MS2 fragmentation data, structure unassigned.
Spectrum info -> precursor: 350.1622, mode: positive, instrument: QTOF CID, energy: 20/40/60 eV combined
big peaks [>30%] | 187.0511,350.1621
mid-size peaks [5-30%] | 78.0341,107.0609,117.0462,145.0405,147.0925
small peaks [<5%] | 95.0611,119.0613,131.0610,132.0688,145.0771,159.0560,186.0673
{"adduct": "[M+H]+", "formula": "C19H19N5O2", "smiles": "Cc1onc(-c2ccccn2)c1C(=O)NC1CCN(c2ccccn2)C1"}
